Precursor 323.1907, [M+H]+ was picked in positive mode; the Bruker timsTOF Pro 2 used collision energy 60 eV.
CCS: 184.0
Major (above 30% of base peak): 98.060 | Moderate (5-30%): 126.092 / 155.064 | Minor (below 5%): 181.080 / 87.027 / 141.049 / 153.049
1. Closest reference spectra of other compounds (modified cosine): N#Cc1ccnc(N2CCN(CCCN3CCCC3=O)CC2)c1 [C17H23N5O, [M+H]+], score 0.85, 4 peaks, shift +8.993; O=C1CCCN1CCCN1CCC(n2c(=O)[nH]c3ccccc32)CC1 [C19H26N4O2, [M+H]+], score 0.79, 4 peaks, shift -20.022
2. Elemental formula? C16H26N4OS
3. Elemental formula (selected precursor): C16H27N4OS+
4. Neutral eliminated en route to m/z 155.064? C9H16N2O
5. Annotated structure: Cc1nc(N2CCN(CCNC(=O)C3CCC3)CC2)sc1C
6. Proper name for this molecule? N-{2-[4-(4,5-dimethyl-1,3-thiazol-2-yl)piperazin-1-yl]ethyl}cyclobutanecarboxamide
